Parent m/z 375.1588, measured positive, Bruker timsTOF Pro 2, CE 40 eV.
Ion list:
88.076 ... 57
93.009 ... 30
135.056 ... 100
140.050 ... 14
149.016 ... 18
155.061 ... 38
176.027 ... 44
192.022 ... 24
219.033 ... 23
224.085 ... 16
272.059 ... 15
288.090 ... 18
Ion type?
[M+H]+
State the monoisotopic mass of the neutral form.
374.1510
Fragment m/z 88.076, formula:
C4H10NO+
Neutral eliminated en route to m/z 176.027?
C9H17N3O2
Anyone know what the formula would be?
C19H23ClN4O2
Q: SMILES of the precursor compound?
CC(C)c1nc(C#N)c(NCC(c2ccccc2Cl)N2CCOCC2)o1
